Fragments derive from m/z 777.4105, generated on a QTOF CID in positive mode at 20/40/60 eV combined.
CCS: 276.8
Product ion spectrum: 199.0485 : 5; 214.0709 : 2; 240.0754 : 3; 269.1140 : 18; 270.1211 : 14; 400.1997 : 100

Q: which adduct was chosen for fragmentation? [2M+Na]+
Molecular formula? C23H27N3O2
Candidate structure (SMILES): CC(=O)Nc1cccc(NC(=O)CN(C2CC2)C2CCCc3ccccc32)c1
